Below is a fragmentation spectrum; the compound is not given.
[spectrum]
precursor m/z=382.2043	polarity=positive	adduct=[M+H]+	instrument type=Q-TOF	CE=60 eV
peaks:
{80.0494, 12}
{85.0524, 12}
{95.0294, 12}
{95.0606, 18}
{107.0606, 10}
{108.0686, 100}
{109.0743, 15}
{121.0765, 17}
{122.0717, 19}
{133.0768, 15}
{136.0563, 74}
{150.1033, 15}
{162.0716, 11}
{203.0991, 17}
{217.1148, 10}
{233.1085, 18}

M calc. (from [M+H]+): 382.2043 - 1.0073 = 381.1970 Da
Of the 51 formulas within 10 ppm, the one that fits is C21H24FN5O (+1.4 ppm, RDBE 12).
Taking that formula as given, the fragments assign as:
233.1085 C13H14FN2O+, loss of C8H11N3
203.0991 C12H12FN2+, loss of C9H13N3O
122.0717 C6H8N3+, loss of C15H17FN2O
121.0765 C7H9N2+, loss of C14H16FN3O
95.0606 C5H7N2+, loss of C16H18FN3O
All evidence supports C21H24FN5O with the connectivity Cc1cc(CN2CCOCC2c2c(C)nn(-c3ccccc3F)c2C)ncn1.
